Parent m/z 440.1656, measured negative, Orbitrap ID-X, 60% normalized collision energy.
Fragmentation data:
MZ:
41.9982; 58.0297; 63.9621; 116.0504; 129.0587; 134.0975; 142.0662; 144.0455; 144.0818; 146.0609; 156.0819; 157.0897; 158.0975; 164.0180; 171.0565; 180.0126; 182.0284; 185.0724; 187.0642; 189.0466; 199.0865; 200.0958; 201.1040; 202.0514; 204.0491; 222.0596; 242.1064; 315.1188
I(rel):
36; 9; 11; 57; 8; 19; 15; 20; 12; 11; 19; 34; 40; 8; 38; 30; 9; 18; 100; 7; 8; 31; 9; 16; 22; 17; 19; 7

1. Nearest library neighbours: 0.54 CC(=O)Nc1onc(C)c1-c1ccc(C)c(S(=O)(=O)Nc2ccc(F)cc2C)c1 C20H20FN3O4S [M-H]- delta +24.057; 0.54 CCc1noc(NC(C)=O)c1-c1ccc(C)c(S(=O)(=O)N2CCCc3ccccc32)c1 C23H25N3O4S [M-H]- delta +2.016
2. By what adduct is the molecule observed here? [M-H]-
3. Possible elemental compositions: C15H27Cl2F2N9 (-1.3 ppm), C23H27N3O4S (+1.5 ppm), C16H21F6N7O (+3.9 ppm), C18H27F4N3O3S (+4.4 ppm); 92 CHNOPSFCl formulas within 5 ppm
4. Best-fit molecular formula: C23H27N3O4S
5. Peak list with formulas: 180.0126 C8H6NO2S-, 158.0975 C11H12N-, 157.0897 C11H11N-, 116.0504 C8H6N-, 41.9982 CNO-
6. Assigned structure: CCc1noc(NC(C)=O)c1-c1ccc(C)c(S(=O)(=O)Nc2c(C)cc(C)cc2C)c1
7. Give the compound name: N-(3-ETHYL-4-{4-METHYL-3-[(2,4,6-TRIMETHYLPHENYL)SULFAMOYL]PHENYL}-1,2-OXAZOL-5-YL)ACETAMIDE
